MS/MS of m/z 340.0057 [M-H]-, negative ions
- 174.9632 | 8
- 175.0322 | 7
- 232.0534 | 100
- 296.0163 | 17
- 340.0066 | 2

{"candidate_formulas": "C14H12ClNO5S (+1.5 ppm), C7H7Cl2F2N9O (+3.3 ppm), C14H13Cl2N3OS (-7.8 ppm), C9H10ClF2N5O3S (-9.1 ppm); 109 CHNOPSFCl formulas within 10 ppm", "formula": "C14H12ClNO5S", "name": "2-chloro-4-[(3-hydroxyphenyl)(methyl)sulfamoyl]benzoic acid", "smiles": "CN(c1cccc(O)c1)S(=O)(=O)c1ccc(C(=O)O)c(Cl)c1", "instrument": "Bruker timsTOF Pro 2", "collision_energy": "20 eV", "ccs": "164.0"}
